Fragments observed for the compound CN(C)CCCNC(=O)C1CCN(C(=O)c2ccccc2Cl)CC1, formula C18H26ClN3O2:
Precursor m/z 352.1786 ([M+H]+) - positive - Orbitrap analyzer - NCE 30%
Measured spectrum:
abundant (30-100%)	307.1207 [C16H20ClN2O2+]
less abundant (5-30%)	138.9946 [C7H4ClO+],250.0631 [C13H13ClNO2+],352.1783 [C18H27ClN3O2+]
low abundance (0-5%)	86.0963 [C5H12N+],152.1069 [C9H14NO+],222.0681 [C12H13ClNO+],249.0790 [C13H14ClN2O+]
